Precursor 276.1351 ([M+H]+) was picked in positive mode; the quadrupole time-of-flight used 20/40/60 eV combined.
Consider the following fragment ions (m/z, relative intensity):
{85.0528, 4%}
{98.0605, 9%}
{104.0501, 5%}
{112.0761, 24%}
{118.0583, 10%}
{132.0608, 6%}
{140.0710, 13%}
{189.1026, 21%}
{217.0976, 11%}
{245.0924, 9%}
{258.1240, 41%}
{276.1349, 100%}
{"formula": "C14H17N3O3", "smiles": "CNC(=O)c1ccc(C(=O)N2CCOCC23CC3)cn1"}
